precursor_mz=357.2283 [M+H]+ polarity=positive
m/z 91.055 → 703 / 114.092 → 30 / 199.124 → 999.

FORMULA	C20H28N4O2
FRAGMENTS	199.124 C13H15N2+; 91.055 C7H7+
RDBE	9
SMILES	Cc1nn(Cc2ccccc2)c(C)c1CNC(=O)CN1CCC(O)CC1
INSTRUMENT	Bruker timsTOF Pro 2
COLLISION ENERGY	40 eV
CCS	194.2
